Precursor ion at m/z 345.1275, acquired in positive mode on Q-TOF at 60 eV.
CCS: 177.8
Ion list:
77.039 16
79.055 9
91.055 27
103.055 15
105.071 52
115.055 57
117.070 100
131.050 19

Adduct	[M+H]+
Neutral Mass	344.1195
Precursor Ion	C18H21N2O3S+
Fragments	117.070 C9H9+; 115.055 C9H7+; 105.071 C8H9+
Diagnostic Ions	91.055 = benzyl/tropylium; 77.039 = phenyl
Formula	C18H20N2O3S
Rdbe	10
Groups	amide; primary amine; benzene ring
Smiles	NCc1ccc(CC(=O)NC2CS(=O)(=O)Cc3ccccc32)cc1
